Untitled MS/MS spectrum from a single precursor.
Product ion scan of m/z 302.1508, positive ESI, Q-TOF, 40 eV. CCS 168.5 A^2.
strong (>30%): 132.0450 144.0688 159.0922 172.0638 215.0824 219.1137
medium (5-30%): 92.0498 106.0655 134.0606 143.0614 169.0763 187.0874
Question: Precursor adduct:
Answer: [M+H]+
Question: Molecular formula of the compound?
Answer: C16H19N3O3
Question: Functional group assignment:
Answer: amide, aniline nitrogen, benzene ring, morpholine
Question: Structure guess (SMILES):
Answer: Cc1cc(CNc2cccc(C(=O)N3CCOCC3)c2)no1
